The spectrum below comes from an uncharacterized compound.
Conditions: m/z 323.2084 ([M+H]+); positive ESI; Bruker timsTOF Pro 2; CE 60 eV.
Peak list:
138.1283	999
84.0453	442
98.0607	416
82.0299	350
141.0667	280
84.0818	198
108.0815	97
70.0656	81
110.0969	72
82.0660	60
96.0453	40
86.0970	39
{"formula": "C16H26N4O3", "name": "1-(1-methyl-2,6-dioxopiperidin-3-yl)-3-[3-(piperidin-1-yl)cyclobutyl]urea", "smiles": "CN1C(=O)CCC(NC(=O)NC2CC(N3CCCCC3)C2)C1=O"}
